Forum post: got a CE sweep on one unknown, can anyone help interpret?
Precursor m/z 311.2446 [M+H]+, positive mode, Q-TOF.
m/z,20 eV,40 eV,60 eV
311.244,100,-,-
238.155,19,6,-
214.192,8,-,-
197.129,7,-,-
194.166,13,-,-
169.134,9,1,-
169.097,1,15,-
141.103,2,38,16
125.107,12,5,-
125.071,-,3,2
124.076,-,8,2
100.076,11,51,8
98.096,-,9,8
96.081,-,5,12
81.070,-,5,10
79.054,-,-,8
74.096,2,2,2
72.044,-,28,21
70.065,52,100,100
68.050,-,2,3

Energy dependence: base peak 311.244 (C16H31N4O2+) at low CE -> 70.065 (C4H8N+) at high CE.
Fragments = 238.155 C12H20N3O2+, 194.166 C11H20N3+, 169.097 C8H13N2O2+, 141.103 C7H13N2O+, 125.107 C7H13N2+, 100.076 C5H10NO+, 96.081 C6H10N+, 72.044 C3H6NO+
Formula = C16H30N4O2
Smiles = CCN(CC)C(=O)N1CCCC(CNC(=O)C2CCCN2)C1
